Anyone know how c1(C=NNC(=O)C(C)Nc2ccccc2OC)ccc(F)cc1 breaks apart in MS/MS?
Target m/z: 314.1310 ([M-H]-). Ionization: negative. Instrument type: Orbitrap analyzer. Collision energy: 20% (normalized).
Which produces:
strong (>30%): 193.097 [C10H13N2O2-] 314.130 [C17H17FN3O2-]
medium (5-30%): 137.051 [C7H6FN2-] 161.071 [C9H9N2O-]
weak (<5%): 41.998 [CNO-] 177.066 [C9H9N2O2-] 191.062
